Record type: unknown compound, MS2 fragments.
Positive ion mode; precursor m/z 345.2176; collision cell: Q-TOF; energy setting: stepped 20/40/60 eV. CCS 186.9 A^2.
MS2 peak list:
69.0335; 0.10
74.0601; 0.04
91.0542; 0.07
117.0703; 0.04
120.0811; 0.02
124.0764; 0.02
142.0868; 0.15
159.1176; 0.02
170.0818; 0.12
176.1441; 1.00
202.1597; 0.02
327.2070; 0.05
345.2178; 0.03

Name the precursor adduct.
[M+H]+
Neutral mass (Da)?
344.2100
Formula, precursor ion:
C20H29N2O3+
Which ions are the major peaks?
327.2070 C20H27N2O2+, 176.1441 C12H18N+, 170.0818 C8H12NO3+, 142.0868 C7H12NO2+, 117.0703 C9H9+, 91.0542 C7H7+, 74.0601 C3H8NO+, 69.0335 C4H5O+
m/z 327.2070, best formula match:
C20H27N2O2+
Which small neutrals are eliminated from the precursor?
H2O (water) to 327.2070
Any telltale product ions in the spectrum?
91.0542 = benzyl/tropylium
So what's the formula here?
C20H28N2O3
Total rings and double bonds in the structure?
8
Present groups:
amide, alcohol, benzene ring, pyrrolidine
Proposed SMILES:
CC(O)C(NC(=O)C1CC1)C(=O)N1CC(c2ccccc2)C(C)(C)C1
